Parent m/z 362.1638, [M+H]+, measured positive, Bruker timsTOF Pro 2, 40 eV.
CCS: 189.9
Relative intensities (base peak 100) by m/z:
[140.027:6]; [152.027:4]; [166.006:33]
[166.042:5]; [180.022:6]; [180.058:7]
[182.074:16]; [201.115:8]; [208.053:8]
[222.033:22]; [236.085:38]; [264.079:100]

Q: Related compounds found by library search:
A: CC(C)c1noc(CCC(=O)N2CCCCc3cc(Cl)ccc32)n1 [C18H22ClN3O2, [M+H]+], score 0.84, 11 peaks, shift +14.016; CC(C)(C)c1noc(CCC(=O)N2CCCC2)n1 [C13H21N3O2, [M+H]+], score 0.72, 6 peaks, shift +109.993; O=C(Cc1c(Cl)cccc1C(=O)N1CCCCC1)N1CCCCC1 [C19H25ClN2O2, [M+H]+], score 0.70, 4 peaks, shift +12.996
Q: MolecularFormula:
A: C19H24ClN3O2
Q: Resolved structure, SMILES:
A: CC(C)(C)c1noc(CCC(=O)N2CCCCc3c(Cl)cccc32)n1
